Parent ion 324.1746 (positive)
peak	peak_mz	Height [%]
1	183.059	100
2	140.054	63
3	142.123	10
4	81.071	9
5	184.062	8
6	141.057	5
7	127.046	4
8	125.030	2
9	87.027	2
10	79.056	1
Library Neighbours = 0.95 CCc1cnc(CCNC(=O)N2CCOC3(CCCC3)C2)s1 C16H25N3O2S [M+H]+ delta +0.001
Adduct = [M+H]+
Candidate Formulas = C16H25N3O2S (+1.8 ppm), C11H20F3N7O (-2.5 ppm), C12H25N3O7 (-6.0 ppm), C17H26NO3P (+7.1 ppm); 27 CHNOPSFCl formulas within 10 ppm
Formula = C16H25N3O2S
Smiles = C1OCCN(C(=O)NCCc2ncc(CC)s2)CC12CCC2
Instrument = Bruker timsTOF Pro 2
Collision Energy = 40 eV
Ccs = 178.5
